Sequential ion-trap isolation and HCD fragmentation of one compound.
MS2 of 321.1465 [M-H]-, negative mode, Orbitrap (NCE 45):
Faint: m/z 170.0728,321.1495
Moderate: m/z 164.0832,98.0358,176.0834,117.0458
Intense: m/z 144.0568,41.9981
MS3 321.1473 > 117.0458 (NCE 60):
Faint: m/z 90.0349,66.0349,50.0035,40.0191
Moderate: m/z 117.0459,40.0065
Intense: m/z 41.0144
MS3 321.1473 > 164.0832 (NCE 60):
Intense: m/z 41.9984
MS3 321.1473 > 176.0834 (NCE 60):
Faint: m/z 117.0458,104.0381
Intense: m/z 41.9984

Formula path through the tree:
C17H17N6O- -(C9H7N3)-> C8H10N3O-
C17H17N6O- -(C8H7N3)-> C9H10N3O-
1. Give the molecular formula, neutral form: C17H18N6O
2. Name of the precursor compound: 3-[3-cyclopropyl-1-(quinazolin-4-yl)pyrrolidin-2-yl]-4,5-dihydro-1H-1,2,4-triazol-5-one
3. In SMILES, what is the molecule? O=c1[nH]nc(C2C(C3CC3)CCN2c2ncnc3ccccc23)[nH]1
